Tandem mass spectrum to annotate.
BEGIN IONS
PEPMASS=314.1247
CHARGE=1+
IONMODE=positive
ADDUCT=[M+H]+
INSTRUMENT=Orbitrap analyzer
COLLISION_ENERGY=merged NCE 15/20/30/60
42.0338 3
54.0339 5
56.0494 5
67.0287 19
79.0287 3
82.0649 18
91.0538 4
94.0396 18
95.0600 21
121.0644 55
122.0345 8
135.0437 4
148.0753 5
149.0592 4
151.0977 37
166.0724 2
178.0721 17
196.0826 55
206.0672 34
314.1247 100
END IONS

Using [M+H]+, the arithmetic 314.1247 - 1.0073 gives 313.1174 Da for M.
A 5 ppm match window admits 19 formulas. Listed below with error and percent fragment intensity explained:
C15H15N5O3 -0.2 ppm, 100%
C10H16ClN9O +2.5 ppm, 100%
C9H16N9O2P +3.1 ppm, 100%
Tie-break: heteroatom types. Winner C15H15N5O3 (-0.2 ppm, RDBE 11); runner-up C10H16ClN9O needs more element kinds.
Interpretation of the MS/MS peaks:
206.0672 C8H8N5O2+, loss of C7H8O
178.0721 C7H8N5O+, loss of C8H8O2
135.0437 C8H7O2+, loss of C7H9N5O; methylenedioxybenzyl or methoxybenzoyl
121.0644 C8H9O+, loss of C7H7N5O2
91.0538 C7H7+, loss of C8H9N5O3
Candidate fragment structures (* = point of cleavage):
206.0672 *C(=O)Cn1cnc2c(nnn2CC)c1=O
178.0721 *Cn1cnc2c(nnn2CC)c1=O
135.0437 *C(=O)c1ccc(OC)cc1
121.0644 *CC(=O)c1ccc(*)cc1
Identified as CCn1nnc2c(=O)n(CC(=O)c3ccc(OC)cc3)cnc21 (molecular formula C15H15N5O3).
